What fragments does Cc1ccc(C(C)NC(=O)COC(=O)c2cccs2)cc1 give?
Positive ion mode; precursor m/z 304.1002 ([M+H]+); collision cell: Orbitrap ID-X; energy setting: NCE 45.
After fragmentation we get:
mz: 119.085 | int: 1.00
mz: 110.990 | int: 0.26
mz: 91.054 | int: 0.08
mz: 117.069 | int: 0.06
